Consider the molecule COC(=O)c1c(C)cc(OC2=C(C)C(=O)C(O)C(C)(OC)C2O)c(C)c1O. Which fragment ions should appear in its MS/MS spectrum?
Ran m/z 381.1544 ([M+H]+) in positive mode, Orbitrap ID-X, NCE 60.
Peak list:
- intense, >30%: 79.0541 [C6H7+],107.0491 [C7H7O+],165.0548 [C9H9O3+]
- moderate, 5-30%: 43.0179 [C2H3O+],81.0697 [C6H9+],83.0126 [C4H3O2+],95.0490 [C6H7O+],109.0647 [C7H9O+],125.0596 [C7H9O2+],135.0441 [C8H7O2+],139.0754 [C8H11O2+],205.0863 [C12H13O3+]
- faint, <5%: 77.0385 [C6H5+],91.0541 [C7H7+],97.0648 [C6H9O+],111.0804 [C7H11O+],137.0599 [C8H9O2+],153.0546 [C8H9O3+],243.1021 [C15H15O3+]
